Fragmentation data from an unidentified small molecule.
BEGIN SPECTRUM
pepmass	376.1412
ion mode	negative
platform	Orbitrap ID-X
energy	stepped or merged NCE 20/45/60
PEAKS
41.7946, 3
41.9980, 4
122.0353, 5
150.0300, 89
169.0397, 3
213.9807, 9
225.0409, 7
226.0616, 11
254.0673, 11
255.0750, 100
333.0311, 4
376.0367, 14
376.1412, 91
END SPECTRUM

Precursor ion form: [M-H]-
What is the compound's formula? C20H19N5O3
Structure, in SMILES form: COc1ccc(Cn2c(=O)n(C)c(=O)c3c(Nc4ccccc4)[nH]nc32)cc1
